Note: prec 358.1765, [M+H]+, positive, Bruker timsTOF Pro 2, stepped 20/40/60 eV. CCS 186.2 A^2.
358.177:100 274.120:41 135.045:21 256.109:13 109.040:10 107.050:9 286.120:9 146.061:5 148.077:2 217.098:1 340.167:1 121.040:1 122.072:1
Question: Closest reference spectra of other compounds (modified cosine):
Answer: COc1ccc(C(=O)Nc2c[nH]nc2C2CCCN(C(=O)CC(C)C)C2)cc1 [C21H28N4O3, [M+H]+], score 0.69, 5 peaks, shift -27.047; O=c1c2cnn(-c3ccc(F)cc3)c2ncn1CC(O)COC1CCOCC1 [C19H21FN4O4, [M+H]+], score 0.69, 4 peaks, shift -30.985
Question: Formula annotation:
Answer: C19H23N3O4
Question: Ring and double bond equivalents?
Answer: 10
Question: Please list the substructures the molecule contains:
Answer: carboxylic acid, amide, benzene ring, pyrazole
Question: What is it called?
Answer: 4-({N-methyl-1-[5-methyl-1-(oxan-4-yl)-1H-pyrazol-4-yl]formamido}methyl)benzoic acid
Question: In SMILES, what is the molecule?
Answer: OC(=O)c1ccc(CN(C)C(=O)c2cnn(C3CCOCC3)c2C)cc1
